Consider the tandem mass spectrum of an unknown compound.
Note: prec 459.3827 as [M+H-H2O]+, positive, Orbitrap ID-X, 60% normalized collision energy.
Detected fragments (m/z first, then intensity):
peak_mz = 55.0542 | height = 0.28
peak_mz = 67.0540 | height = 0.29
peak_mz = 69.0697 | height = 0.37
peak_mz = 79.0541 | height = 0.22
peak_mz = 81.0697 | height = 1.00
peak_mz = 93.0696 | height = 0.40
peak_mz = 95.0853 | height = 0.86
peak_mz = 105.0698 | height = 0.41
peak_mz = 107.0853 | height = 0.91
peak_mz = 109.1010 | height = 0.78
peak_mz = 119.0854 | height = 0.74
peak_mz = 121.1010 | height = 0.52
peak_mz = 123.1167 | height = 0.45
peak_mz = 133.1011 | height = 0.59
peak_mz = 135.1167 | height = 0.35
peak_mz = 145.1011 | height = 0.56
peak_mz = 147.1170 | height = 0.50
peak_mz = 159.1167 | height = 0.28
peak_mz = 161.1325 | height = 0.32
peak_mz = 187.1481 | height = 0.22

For [M+H-H2O]+ the neutral molecule weighs 459.3827 + 17.0033 = 476.3860.
Accurate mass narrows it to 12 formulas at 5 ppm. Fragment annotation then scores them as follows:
C28H54F2OS -0.7 ppm, 64%
C24H53N4O3P +1.0 ppm, 64%
C30H52O4 -1.2 ppm, 100%
C28H51F3O2 +3.9 ppm, 64%
C26H48N6O2 +4.4 ppm, 100%
Parsimony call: C30H52O4 (-1.2 ppm, RDBE 5) beats C26H48N6O2, which covers the fragments equally but needs more heteroatom kinds.
Candidate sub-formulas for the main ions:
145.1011 C11H13+, loss of C19H38O3
133.1011 C10H13+, loss of C20H38O3
119.0854 C9H11+, loss of C21H40O3
109.1010 C8H13+, loss of C22H38O3
107.0853 C8H11+, loss of C22H40O3
95.0853 C7H11+, loss of C23H40O3
81.0697 C6H9+, loss of C24H42O3
Annotation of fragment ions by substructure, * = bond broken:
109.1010 *C(*)(C)CCC=C(C)C
107.0853 *C(*)(C)CCC=C(C)C
81.0697 *CCC=C(C)C
Identified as Protopanaxatriol (C30H52O4); SMILES: C12(C)CCC(C(C)(O)CCC=C(C)C)C1C(O)CC1C3(C)CCC(O)C(C)(C)C3C(O)CC12C
